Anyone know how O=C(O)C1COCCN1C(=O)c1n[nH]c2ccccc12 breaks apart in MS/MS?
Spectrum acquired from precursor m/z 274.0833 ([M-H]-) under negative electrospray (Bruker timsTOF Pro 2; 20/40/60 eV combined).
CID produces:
(88.0322 3) (116.0270 5) (117.0463 95) [C7H5N2-] (130.0513 2) [C5H8NO3-] (143.0618 4) (161.0357 8) (230.0940 100) [C12H12N3O2-] (274.0834 11) [C13H12N3O4-]
